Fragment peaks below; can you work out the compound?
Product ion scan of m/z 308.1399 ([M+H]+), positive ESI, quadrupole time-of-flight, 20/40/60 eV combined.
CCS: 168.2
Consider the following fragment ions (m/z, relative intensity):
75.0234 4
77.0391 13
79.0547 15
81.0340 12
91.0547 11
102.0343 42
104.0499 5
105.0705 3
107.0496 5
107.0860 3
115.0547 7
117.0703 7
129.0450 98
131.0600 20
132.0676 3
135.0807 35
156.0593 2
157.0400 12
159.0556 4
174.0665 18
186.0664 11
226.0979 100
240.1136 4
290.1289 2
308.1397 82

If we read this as [M+H]+, the neutral should be 308.1399 - 1.0073 = 307.1326 Da.
A 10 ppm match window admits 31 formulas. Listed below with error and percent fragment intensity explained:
C11H17N9S -0.5 ppm, 94%
C18H17N3O2 +1.8 ppm, 99%
C13H18ClN7 +4.6 ppm, 96%
C11H14FN9O +6.8 ppm, 99%
C16H16F3N3 +9.7 ppm, 91%
Coverage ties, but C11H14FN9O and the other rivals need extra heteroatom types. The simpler C18H17N3O2 is right (+1.8 ppm; RDBE 12).
Identify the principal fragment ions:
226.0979 C13H12N3O+, loss of C5H6O
135.0807 C9H11O+, loss of C9H7N3O
131.0600 C8H7N2+, loss of C10H11NO2
129.0450 C8H5N2+, loss of C10H13NO2
102.0343 C7H4N+, loss of C11H14N2O2
Q: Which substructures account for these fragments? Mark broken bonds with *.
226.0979 *CCCCN(*)C(=O)c1nncc2ccccc12
135.0807 *CCCCC(*)c1ccco1
131.0600 *c1nncc2ccccc12
129.0450 *c1nncc2ccccc12
Verdict: O=C(c1nncc2ccccc12)N1CCCCC1c1ccco1 (formula C18H17N3O2).
